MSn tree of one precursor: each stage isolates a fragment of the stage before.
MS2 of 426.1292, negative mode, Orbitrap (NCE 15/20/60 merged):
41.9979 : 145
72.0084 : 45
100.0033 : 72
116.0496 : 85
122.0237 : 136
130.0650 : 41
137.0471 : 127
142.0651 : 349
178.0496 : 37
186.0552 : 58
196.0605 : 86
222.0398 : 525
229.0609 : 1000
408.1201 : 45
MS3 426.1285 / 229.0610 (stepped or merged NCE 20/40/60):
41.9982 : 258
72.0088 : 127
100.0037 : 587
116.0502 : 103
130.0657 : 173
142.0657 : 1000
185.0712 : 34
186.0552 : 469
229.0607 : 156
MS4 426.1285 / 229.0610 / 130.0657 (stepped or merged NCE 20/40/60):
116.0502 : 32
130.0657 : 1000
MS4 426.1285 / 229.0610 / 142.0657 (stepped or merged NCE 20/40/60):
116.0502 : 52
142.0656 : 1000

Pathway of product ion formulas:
C21H20N3O7-, minus C9H11NO4 gives C12H9N2O3-, minus C3HNO3 gives C9H8N-
C21H20N3O7-, minus C9H11NO4 gives C12H9N2O3-, minus C2HNO3 gives C10H8N-
1. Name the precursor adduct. [M-H]-
2. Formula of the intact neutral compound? C21H21N3O7
3. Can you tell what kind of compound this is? Organic acids and derivatives > Carboxylic acids and derivatives
4. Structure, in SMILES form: C(=O)(O)c1cc(OC)c(OC)cc1NC(=O)NC(Cc1c[nH]c2ccccc12)C(=O)O
